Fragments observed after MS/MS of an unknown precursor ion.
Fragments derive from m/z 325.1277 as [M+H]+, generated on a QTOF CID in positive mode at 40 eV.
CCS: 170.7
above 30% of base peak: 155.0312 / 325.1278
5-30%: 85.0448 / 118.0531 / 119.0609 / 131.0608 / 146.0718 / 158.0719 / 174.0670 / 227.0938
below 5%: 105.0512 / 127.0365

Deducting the [M+H]+ adduct from the precursor gives 325.1277 - 1.0073 = 324.1204 Da.
Elemental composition C15H15F3N4O (+1.9 ppm, RDBE 9), picked from 53 formulas within 10 ppm.
With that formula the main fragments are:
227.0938 C12H11N4O+, loss of C3H5F3
131.0608 C8H7N2+, loss of C7H9F3N2O
119.0609 C7H7N2+, loss of C8H9F3N2O
105.0512 C5H7F2+, loss of C10H9FN4O
85.0448 C5H6F+, loss of C10H10F2N4O
Which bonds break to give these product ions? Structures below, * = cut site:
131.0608 *Cn1cnc2ccccc21
119.0609 *n1cnc2ccccc21
Final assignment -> 1-{[5-(1,1,1-trifluoropentan-3-yl)-1,2,4-oxadiazol-3-yl]methyl}-1H-1,3-benzodiazole, C15H15F3N4O, CCC(CC(F)(F)F)c1nc(Cn2cnc3ccccc32)no1
This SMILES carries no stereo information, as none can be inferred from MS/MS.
